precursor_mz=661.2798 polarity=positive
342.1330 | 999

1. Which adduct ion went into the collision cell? [2M+Na]+
2. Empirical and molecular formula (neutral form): C15H18FN5O2
3. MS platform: Bruker timsTOF Pro 2
4. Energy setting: 20 eV
5. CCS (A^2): 247.8
